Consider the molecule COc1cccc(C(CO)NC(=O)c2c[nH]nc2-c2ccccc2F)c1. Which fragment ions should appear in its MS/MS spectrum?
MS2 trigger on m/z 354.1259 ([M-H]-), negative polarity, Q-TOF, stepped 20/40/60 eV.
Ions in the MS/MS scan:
high:
354.1267 [C19H17FN3O3-],161.0523 [C9H6FN2-]
mid:
336.1166 [C19H15FN3O2-],168.0329 [C10H4N2O-],304.1106,316.1094 [C19H14N3O2-],141.0458 [C9H5N2-],289.0858
low:
183.0436,271.0753,160.0345,133.0462,112.0321,183.0547,118.0296,132.0384
